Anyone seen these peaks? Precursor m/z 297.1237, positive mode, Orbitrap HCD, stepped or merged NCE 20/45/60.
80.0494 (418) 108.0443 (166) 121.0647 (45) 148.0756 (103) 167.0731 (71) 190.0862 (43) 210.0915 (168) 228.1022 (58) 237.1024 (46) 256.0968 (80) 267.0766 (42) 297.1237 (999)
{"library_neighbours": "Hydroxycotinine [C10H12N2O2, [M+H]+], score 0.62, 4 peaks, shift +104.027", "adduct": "[M+H]+", "neutral_mass": "296.1161", "formula": "C17H16N2O3", "fragments": "148.0756 C9H10NO+, 108.0443 C6H6NO+, 80.0494 C5H6N+", "class": "Phenols / 1-hydroxy-4-unsubstituted benzenoids", "smiles": "Cc1noc(C)c1-c1cc(O)cc(C(O)c2cccnc2)c1", "name": "OXFBD04"}
